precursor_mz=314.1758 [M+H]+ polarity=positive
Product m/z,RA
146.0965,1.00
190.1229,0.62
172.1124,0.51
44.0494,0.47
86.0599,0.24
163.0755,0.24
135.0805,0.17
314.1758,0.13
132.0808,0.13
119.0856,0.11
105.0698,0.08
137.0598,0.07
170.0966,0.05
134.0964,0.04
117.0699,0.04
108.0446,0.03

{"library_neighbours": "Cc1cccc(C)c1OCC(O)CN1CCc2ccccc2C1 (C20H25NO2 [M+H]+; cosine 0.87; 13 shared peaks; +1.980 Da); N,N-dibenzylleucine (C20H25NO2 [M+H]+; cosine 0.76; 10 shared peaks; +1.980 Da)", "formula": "C19H23NO3", "fragments": "190.1229 C12H16NO+; 172.1124 C12H14N+; 146.0965 C10H12N+; 86.0599 C4H8NO+; 44.0494 C2H6N+", "rdbe": "9", "groups": "alcohol; methoxy; tertiary amine; benzene ring", "smiles": "COc1cccc(OCC(O)CN2CCc3ccccc3C2)c1", "instrument": "Orbitrap ID-X", "collision_energy": "NCE 45%"}
